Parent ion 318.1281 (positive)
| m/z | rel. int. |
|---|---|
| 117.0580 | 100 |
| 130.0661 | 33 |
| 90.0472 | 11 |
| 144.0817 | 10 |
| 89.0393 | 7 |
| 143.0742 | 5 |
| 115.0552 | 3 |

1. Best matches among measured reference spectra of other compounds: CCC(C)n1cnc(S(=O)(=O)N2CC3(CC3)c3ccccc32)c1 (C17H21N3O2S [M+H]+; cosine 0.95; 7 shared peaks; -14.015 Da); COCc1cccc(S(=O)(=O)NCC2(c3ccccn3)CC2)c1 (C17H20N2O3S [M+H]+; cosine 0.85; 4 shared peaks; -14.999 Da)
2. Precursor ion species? [M+H]+
3. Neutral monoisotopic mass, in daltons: 317.1198
4. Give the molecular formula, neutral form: C16H19N3O2S
5. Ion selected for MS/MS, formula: C16H20N3O2S+
6. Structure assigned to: 1'-{[2-(propan-2-yl)-1H-imidazol-4-yl]sulfonyl}-1',2'-dihydrospiro[cyclopropane-1,3'-indole]
7. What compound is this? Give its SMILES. CC(C)c1nc(S(=O)(=O)N2CC3(CC3)c3ccccc32)c[nH]1
8. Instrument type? Bruker timsTOF Pro 2
9. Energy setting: 60 eV
10. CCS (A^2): 169.7
